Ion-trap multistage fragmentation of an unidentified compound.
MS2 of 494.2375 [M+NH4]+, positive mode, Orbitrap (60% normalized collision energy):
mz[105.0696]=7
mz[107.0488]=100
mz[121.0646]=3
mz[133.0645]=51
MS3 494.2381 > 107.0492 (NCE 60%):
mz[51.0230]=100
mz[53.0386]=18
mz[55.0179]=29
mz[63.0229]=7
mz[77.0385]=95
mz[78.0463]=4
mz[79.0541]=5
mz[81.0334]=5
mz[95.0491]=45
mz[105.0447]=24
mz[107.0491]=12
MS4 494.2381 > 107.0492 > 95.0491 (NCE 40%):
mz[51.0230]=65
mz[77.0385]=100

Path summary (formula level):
C25H36NO9+ -(C18H29NO8)-> C7H7O+ -(C)-> C6H7O+
State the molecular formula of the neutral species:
C25H32O9
Chemical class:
Diarylheptanoids / Linear diarylheptanoids
Predicted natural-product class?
Shikimates and Phenylpropanoids; Diarylheptanoids
Proposed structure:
O=C(CCc1ccc(O)cc1)CC(CCc1ccc(O)cc1)OC1OC(CO)C(O)C(O)C1O
What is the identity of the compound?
1,7-bis(4-hydroxyphenyl)-5-[(2R,3R,4S,5S,6R)-3,4,5-trihydroxy-6-(hydroxymethyl)oxan-2-yl]oxyheptan-3-one
Organisms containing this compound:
Betula platyphylla, Betula pendula, Alnus japonica, Betula papyrifera and 10 more
